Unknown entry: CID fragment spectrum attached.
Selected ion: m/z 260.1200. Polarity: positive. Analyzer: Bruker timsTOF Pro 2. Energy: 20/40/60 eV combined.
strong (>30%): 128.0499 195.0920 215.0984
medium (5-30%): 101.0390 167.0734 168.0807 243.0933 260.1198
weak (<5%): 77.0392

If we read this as [M+H]+, the neutral should be 260.1200 - 1.0073 = 259.1127 Da.
Formula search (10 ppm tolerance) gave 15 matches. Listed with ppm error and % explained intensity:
C11H15F2N3O2 -2.0 ppm, 73%
C14H14FN3O +2.4 ppm, 100%
C6H18FN5O3S +5.0 ppm, 95%
The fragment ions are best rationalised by C14H14FN3O (delta +2.4 ppm, RDBE 9).
How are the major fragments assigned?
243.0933 C14H12FN2O+, loss of ammonia (H3N)
215.0984 C13H12FN2+, loss of formamide (or NH3 + CO) (CH3NO)
195.0920 C13H11N2+, loss of CH4FNO
168.0807 C12H10N+, loss of C2H5FN2O
167.0734 C12H9N+, loss of C2H6FN2O
128.0499 C9H6N+, loss of C5H9FN2O
Rough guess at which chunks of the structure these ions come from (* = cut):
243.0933 *C(=O)C1CC(F)CN1c1ccc2ccccc2n1
215.0984 *C1CC(F)CN1c1ccc2ccccc2n1
195.0920 *C1CC(*)N(c2ccc3ccccc3n2)C1
128.0499 *c1ccc2ccccc2n1
Result: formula C14H14FN3O, SMILES NC(=O)C1CC(F)CN1c1ccc2ccccc2n1
